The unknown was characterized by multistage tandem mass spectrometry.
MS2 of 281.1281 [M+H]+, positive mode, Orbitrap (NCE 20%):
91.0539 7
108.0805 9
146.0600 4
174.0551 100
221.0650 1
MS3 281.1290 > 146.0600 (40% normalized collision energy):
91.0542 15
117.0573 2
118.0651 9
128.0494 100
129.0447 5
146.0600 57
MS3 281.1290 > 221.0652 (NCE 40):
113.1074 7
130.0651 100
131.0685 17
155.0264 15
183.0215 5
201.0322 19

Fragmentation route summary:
C17H17N2O2+ -(C8H9NO)-> C9H8NO+
Candidate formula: C17H16N2O2
What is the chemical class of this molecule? Indoles and derivatives / Indolyl carboxylic acids and derivatives
Elucidated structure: c1ccc2[nH]cc(C(NCc3ccccc3)C(=O)O)c2c1
